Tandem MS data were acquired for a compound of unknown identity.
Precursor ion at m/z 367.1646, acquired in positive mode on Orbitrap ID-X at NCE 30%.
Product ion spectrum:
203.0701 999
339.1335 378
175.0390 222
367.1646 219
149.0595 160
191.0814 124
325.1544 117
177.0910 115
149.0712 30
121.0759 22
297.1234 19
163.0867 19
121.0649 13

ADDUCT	[M+H]+
FORMULA	C21H22N2O4
NAME	5-ETHOXY-2-METHYL-N-[4-(N-METHYLACETAMIDO)PHENYL]-1-BENZOFURAN-3-CARBOXAMIDE
SMILES	c12ccc(OCC)cc1c(C(=O)Nc1ccc(N(C)C(C)=O)cc1)c(C)o2
